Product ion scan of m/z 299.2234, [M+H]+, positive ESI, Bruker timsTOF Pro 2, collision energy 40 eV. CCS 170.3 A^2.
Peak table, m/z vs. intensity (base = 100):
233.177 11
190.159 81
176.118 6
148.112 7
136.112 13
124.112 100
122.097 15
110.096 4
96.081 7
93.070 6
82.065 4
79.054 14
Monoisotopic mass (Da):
298.2157
Annotate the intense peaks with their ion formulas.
190.159 C13H20N+; 136.112 C9H14N+; 124.112 C8H14N+; 122.097 C8H12N+; 79.054 C6H7+
From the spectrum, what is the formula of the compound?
C18H26N4
Rings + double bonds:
8
Output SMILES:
CN(c1cccnn1)C1CCN(CC2CC3C=CC2C3)CC1
